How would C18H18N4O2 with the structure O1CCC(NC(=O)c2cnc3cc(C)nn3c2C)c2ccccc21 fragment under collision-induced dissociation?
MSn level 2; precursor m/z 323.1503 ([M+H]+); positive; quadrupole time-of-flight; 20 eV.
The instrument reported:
105.070 5 C8H9+
133.065 94 C9H9O+
148.076 6 C9H10NO+
174.067 17 C9H8N3O+
176.082 6 C9H10N3O+
191.093 51 C9H11N4O+
323.151 100 C18H19N4O2+
